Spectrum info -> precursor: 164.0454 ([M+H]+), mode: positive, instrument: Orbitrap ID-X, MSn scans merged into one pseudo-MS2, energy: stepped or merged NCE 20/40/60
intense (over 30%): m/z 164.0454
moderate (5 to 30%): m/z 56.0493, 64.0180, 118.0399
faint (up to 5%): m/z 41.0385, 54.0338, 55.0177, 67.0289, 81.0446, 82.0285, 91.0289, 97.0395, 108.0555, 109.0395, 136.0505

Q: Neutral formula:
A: C7H5N3O2
Q: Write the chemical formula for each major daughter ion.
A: 136.0505 C6H6N3O+, 118.0399 C6H4N3+
Q: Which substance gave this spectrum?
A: Imidazo[1,2-a]pyrimidine-2-carboxylic acid
Q: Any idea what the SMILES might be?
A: O=C(O)c1cn2cccnc2n1
